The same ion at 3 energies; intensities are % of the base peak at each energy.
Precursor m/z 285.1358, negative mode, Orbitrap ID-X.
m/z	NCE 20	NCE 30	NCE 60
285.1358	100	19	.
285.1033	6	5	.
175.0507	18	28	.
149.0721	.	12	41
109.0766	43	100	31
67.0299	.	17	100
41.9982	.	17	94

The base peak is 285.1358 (C15H17N4O2-) when the collision energy is low and 67.0299 (C3H3N2-) when it is high.
ADDUCT: [M-H]-
FRAGMENTS: 175.0507 C9H7N2O2-; 149.0721 C8H9N2O-; 109.0766 C6H9N2-; 67.0299 C3H3N2-; 41.9982 CNO-
FORMULA: C15H18N4O2
SMILES: Cc1ccc(C(N)=O)cc1NC(=O)c1cnn(C(C)C)c1
